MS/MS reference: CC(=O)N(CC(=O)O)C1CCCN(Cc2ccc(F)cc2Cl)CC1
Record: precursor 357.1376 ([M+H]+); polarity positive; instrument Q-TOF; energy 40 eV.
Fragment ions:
intense (> 30 %): 143.0064 [C7H5ClF+], 240.0952 [C13H16ClFN+]
moderate (5–30 %): 96.0811 [C6H10N+], 186.0485 [C9H10ClFN+]
faint (≤ 5 %): 212.0641 [C11H12ClFN+]
Ion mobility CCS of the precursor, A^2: 177.8
